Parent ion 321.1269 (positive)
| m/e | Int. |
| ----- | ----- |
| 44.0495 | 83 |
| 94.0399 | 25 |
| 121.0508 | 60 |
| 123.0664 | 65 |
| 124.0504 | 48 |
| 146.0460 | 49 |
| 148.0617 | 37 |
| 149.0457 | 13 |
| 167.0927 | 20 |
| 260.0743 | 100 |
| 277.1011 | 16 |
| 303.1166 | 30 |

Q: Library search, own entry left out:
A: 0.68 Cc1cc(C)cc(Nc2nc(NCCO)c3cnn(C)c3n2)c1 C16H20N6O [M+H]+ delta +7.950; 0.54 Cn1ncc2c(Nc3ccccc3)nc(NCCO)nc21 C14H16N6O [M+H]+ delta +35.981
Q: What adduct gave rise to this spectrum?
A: [M+H]+
Q: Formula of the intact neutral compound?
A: C14H14F2N6O
Q: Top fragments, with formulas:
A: 303.1166 C14H13F2N6+; 260.0743 C12H8F2N5+; 148.0617 C6H6N5+; 146.0460 C6H4N5+; 44.0495 C2H6N+
Q: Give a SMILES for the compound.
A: Cn1ncc2c(NCCO)nc(Nc3ccc(F)c(F)c3)nc21
Q: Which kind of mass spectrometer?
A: Orbitrap ID-X
Q: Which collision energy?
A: 60% (normalized)
